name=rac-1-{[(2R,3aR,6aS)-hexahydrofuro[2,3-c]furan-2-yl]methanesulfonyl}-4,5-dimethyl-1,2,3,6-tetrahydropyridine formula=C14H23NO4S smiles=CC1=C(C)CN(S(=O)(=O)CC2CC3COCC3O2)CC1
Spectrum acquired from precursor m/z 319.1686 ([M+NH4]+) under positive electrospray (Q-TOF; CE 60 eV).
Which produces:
medium (5-30%): 102.0341 / 103.0313 / 108.0245 / 122.0402 / 136.0435 / 164.0624 | tall (above 30% of base peak): 129.0451 / 149.0515
Collision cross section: 181.1
